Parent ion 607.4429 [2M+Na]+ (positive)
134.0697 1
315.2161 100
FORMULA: C16H28N4O
FRAGMENTS: 315.2161 C16H28N4NaO+
GROUPS: tertiary amine
SMILES: CCc1nnc(CN(CC2CCCO2)C2CCCC2)n1C
INSTRUMENT: Bruker timsTOF Pro 2
COLLISION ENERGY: 60 eV
CCS: 239.8
